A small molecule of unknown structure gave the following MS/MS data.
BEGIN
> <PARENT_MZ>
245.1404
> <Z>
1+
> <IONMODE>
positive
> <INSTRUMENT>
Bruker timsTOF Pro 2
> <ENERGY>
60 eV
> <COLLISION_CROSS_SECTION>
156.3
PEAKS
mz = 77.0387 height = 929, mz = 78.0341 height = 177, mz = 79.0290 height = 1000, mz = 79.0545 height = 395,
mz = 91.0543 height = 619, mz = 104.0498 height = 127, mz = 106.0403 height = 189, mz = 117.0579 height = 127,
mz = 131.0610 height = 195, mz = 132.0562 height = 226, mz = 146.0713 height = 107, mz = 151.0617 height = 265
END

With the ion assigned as [M+H]+, the free molecule has mass 245.1404 - 1.0073 = 244.1331.
Searched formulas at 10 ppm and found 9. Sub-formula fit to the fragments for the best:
C5H18ClFN8 +1.7 ppm, 51%
C10H17FN4O2 -1.8 ppm, 75%
C13H16N4O +2.9 ppm, 100%
C11H21N2O2P -3.9 ppm, 75%
C13H24S2 +4.8 ppm, 15%
With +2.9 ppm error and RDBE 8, C13H16N4O fits the fragments better than the alternatives.
With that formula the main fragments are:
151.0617 C6H7N4O+, loss of C7H10
91.0543 C7H7+, loss of C6H10N4O
79.0545 C6H7+, loss of C7H10N4O
79.0290 C4H3N2+, loss of C9H14N2O
77.0387 C6H5+, loss of C7H12N4O
Cleavage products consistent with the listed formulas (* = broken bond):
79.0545 *C1CC=CCC1*
79.0290 *c1ccc(*)nn1
77.0387 *C1CC=CCC1*
Structure: NC(=O)c1ccc(N2CC3CC=CCC3C2)nn1 (C13H16N4O).
